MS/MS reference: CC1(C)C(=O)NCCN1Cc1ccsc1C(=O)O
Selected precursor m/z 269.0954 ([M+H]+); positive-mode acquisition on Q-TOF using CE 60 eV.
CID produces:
idx	mass/charge	Relative intensity
1	82.9958	5
2	85.0116	100
3	97.0113	13
4	110.9907	6
5	113.0064	12
6	125.0063	4
7	138.9857	24
8	141.0012	56
CCS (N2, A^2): 155.8
